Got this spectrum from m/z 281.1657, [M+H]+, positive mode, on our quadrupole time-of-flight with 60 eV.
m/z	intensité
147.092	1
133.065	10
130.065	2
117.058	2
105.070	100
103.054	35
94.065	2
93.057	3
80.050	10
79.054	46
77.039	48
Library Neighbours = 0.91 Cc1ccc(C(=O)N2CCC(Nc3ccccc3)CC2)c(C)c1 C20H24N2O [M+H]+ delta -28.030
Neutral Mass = 280.1576
Formula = C18H20N2O
Smiles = Cc1ccc(C)c(C(=O)N2CCCC2c2ccncc2)c1
